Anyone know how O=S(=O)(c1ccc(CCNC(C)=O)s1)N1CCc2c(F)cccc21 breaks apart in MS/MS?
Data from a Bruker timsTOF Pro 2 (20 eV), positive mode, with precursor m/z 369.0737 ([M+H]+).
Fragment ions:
#MZ  Rel. Int. %
369.0766  4
327.0646  7
200.0182  53
189.9987  4
168.0482  13
156.9784  3
155.9938  2
152.0513  18
137.0642  100
136.0570  39
126.0373  8
111.0276  2
Collision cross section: 172.5
